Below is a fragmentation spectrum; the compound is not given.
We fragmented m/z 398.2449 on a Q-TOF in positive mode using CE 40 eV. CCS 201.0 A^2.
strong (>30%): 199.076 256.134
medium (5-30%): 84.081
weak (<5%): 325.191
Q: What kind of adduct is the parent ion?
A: [M+H]+
Q: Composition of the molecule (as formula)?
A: C23H31N3O3
Q: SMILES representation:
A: Cc1oc(-c2ccccc2)c(C(=O)NCCCN2CCCC2C(=O)N(C)C)c1C
